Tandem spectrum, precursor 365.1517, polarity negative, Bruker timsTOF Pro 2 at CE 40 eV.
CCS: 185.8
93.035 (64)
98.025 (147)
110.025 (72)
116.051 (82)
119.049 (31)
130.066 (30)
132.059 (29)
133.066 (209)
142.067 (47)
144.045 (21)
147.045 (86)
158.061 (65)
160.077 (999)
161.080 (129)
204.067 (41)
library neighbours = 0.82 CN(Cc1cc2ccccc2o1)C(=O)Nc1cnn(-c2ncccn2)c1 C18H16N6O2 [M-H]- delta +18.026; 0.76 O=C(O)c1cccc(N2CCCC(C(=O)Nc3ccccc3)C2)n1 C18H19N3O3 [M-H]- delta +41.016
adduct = [M-H]-
candidate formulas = C10H25ClF2N6O4 (-1.1 ppm), C21H22N2O4 (+2.8 ppm), C15H24F2N2O6 (-3.5 ppm), C14H27FN4O2S2 (+8.3 ppm); 78 CHNOPSFCl formulas within 10 ppm
formula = C21H22N2O4
fragments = 160.077 C10H10NO-, 147.045 C9H7O2-, 133.066 C9H9O-, 116.051 C8H6N-, 98.025 C4H4NO2-
smiles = COC(=O)C(Cc1c[nH]c2ccccc12)NC(=O)CCc1ccccc1O
